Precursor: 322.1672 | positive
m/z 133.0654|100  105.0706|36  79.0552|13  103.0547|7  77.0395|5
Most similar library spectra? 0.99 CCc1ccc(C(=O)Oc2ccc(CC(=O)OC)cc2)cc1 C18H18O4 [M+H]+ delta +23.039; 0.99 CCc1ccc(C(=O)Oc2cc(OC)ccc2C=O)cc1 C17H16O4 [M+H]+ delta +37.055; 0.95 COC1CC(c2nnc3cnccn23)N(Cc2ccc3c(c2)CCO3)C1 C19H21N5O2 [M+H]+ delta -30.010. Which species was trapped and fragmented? [M+H]+. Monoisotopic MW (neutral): 321.1590. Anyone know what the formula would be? C18H19N5O. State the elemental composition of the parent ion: C18H20N5O+. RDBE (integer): 12. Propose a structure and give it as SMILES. CCc1ccc(C(=O)N2CCN(c3cnc(C#N)cn3)CC2)cc1. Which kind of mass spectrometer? Bruker timsTOF Pro 2. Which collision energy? 40 eV. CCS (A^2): 187.7.
